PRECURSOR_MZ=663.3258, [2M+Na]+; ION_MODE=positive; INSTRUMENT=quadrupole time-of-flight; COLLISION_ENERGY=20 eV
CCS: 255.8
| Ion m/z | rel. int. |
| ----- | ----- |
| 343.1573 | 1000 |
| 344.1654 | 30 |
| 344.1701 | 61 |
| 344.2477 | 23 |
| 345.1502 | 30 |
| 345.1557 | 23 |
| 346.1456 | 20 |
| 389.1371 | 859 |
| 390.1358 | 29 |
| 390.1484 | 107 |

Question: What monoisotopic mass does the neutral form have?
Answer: 320.1671
Question: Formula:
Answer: C16H24N4OS
